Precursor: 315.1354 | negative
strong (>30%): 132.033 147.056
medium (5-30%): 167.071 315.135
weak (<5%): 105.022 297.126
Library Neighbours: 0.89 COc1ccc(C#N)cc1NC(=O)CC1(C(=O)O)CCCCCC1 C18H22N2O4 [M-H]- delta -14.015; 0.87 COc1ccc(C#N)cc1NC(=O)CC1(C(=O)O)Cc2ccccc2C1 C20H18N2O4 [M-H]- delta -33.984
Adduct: [M-H]-
Formula: C17H20N2O4
Precursor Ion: C17H19N2O4-
Fragments: 167.071 C9H11O3-, 147.056 C8H7N2O-, 132.033 C7H4N2O-
Smiles: C(C(=O)Nc1cc(C#N)ccc1OC)C1(C(=O)O)CCCCC1
Instrument: Bruker timsTOF Pro 2
Collision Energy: 20/40/60 eV combined
Ccs: 252.2
